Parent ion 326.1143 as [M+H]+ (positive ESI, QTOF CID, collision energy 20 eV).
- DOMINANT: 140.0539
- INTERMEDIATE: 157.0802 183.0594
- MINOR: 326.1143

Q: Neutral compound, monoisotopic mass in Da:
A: 325.1060
Q: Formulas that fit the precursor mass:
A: C10H20F4NO4P (+1.3 ppm), C15H20NO5P (-2.7 ppm), C15H17F2N3OS (+3.0 ppm), C9H20ClN7O2S (-5.4 ppm), C10H20N3O7P (+9.6 ppm); 56 CHNOPSFCl formulas within 10 ppm
Q: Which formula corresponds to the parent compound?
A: C15H17F2N3OS
Q: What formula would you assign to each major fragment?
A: 183.0594 C8H11N2OS+
Q: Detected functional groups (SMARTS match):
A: urea, benzene ring, thiazole, aryl fluoride
Q: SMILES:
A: CCc1nc(C(C)NC(=O)NCc2cc(F)cc(F)c2)cs1
Q: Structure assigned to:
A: 1-[(3,5-difluorophenyl)methyl]-3-[1-(2-ethyl-1,3-thiazol-4-yl)ethyl]urea
